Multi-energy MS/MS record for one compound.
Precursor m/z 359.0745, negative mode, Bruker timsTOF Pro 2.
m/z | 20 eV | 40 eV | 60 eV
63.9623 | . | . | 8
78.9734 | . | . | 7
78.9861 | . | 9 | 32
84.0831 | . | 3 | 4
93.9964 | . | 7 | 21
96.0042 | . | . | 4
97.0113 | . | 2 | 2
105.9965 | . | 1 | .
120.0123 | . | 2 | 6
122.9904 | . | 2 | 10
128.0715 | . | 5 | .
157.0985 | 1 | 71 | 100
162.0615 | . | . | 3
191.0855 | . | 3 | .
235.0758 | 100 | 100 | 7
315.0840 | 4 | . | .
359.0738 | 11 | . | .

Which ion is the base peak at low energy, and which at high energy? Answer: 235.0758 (C8H15N2O4S-) and 157.0985 (C7H13N2O2-), respectively.
Adduct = [M-H]-
Fragments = 235.0758 C8H15N2O4S-; 157.0985 C7H13N2O2-; 93.9964 CH4NO2S-; 78.9861 CH3O2S-
Formula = C14H20N2O5S2
Name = 2-[N-(1-methanesulfonylpiperidin-4-yl)-2-(thiophen-2-yl)acetamido]acetic acid
Smiles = CS(=O)(=O)N1CCC(N(CC(=O)O)C(=O)Cc2cccs2)CC1
